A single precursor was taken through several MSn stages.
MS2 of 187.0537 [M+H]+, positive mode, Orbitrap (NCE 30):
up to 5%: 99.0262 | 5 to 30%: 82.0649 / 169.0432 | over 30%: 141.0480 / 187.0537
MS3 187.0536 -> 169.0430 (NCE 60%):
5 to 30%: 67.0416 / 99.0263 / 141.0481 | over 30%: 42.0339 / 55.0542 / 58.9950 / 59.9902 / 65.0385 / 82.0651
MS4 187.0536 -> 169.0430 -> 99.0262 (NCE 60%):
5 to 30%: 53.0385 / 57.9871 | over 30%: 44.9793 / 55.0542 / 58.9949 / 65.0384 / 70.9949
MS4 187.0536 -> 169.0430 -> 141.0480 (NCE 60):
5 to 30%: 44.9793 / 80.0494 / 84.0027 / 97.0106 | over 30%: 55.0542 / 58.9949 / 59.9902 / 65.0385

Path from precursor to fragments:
C7H11N2O2S+ -(H2O)-> C7H9N2OS+ -(CO)-> C6H9N2S+
{"formula": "C7H10N2O2S", "smiles": "CC(C)c1sc(N)nc1C(=O)O", "name": "2-amino-5-isopropylthiazole-4-carboxylic acid"}
